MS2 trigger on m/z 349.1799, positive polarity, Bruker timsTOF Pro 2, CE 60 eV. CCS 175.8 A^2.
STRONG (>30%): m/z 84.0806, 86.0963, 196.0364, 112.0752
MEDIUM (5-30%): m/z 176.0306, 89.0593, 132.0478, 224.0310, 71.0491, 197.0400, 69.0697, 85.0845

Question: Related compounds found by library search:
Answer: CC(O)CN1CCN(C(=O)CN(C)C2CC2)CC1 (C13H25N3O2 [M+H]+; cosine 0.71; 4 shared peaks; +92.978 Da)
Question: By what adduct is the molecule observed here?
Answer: [M+H]+
Question: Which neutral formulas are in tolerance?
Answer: C21H26F2S (+0.8 ppm), C15H28N2O5S (+2.1 ppm), C11H19F3N10 (-5.7 ppm), C15H29ClN4OS (-7.0 ppm), C11H24N8O3S (+9.8 ppm); 51 CHNOPSFCl formulas within 10 ppm
Question: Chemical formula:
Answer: C15H28N2O5S
Question: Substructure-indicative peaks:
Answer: 84.0806 = tetrahydropyridinium (piperidine type)
Question: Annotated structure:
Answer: COCC(C)(O)C(=O)N1CCC(S(=O)(=O)N2CCCCC2)CC1
